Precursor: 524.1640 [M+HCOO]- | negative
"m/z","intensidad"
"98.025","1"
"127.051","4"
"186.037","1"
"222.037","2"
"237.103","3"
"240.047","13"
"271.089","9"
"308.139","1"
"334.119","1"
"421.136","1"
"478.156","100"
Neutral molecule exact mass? 479.1657. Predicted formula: C26H23F2N3O4. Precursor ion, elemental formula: C27H24F2N3O6-. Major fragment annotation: 478.156 C26H22F2N3O4-; 240.047 C11H8F2NO3-; 127.051 C5H7N2O2-. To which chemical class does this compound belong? Carboxylic acids and derivatives / Amino acids, peptides, and analogues. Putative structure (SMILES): CC(NC(=O)C(O)c1cc(F)cc(F)c1)C(=O)NC1C(=O)N(C)c2ccccc2-c2ccccc21. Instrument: Orbitrap ID-X. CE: NCE 20.
